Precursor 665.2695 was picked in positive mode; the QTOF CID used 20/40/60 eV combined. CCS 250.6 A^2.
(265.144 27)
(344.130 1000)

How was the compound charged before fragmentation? [2M+Na]+
Which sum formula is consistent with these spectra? C17H23NO3S
Determine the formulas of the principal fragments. 344.130 C17H23NNaO3S+
